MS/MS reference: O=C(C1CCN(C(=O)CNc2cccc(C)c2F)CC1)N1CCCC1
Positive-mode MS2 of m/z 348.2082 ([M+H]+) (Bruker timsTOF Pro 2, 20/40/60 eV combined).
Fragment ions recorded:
pic 72.081 / 117;
pic 84.081 / 83;
pic 91.054 / 157;
pic 112.076 / 301;
pic 117.057 / 54;
pic 118.065 / 39;
pic 138.072 / 950;
pic 183.150 / 1000;
pic 195.150 / 23;
pic 348.209 / 518
Collision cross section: 182.7
